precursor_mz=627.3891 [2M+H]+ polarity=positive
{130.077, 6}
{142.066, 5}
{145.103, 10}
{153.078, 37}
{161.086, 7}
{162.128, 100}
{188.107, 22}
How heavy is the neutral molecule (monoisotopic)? 313.1903
Molecular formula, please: C17H23N5O
Molecular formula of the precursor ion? C34H47N10O2+
Structural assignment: CCc1ccc2c(c1)CCN(C(=O)NCc1cn(CC)nn1)C2
Which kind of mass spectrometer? Bruker timsTOF Pro 2
Collision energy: 60 eV
Collision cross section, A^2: 248.2
